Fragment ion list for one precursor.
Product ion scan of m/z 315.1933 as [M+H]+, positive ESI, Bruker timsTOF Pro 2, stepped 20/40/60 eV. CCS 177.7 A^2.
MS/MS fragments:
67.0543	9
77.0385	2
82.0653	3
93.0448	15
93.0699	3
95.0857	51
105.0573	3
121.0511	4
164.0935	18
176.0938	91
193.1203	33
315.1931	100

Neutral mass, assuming [M+H]+: 315.1933 - 1.0073 = 314.1860 Da.
Even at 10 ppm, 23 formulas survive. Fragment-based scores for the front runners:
C16H22N6O +1.6 ppm, 100%
C13H23FN6O2 -2.0 ppm, 100%
C14H27N4O2P -3.6 ppm, 100%
C15H27ClN4O -4.2 ppm, 98%
Fragment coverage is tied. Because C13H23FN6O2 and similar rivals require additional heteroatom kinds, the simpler C16H22N6O is chosen (+1.6 ppm; RDBE 9).
Main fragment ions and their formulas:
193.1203 C8H13N6+, loss of C8H10O
176.0938 C8H10N5+, loss of C8H13NO
164.0935 C7H10N5+, loss of C9H13NO
95.0857 C7H11+, loss of C9H12N6O
67.0543 C5H7+, loss of C11H16N6O
Parts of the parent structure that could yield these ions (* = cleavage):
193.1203 *NCc1nnc2ccc(N(C)C)nn12
176.0938 *Cc1nnc2ccc(N(C)C)nn12
164.0935 *c1nnc2ccc(N(C)C)nn12
95.0857 *C1(C)CC=CCC1
Everything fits CN(C)c1ccc2nnc(CNC(=O)C3(C)CC=CCC3)n2n1, a C16H22N6O molecule.
